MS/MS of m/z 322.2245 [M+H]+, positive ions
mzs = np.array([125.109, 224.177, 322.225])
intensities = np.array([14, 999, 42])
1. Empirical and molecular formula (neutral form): C16H27N5O2
2. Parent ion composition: C16H28N5O2+
3. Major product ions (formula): 224.177 C12H22N3O+
4. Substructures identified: amide; tertiary amine; piperazine; pyrrolidine
5. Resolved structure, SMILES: CCc1nnc(C(C)N2CCN(CC(=O)N3CCCC3)CC2)o1
6. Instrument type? Bruker timsTOF Pro 2
7. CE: 20 eV
8. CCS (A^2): 184.1
